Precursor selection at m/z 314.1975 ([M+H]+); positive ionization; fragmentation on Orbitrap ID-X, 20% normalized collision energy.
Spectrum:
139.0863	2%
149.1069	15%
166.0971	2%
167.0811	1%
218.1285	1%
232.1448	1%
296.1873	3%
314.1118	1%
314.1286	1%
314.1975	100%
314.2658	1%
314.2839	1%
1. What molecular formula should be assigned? C17H23N5O
2. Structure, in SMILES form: CN(C)c1ccnc(C(=O)N2CCCCC2c2ccnn2C)c1
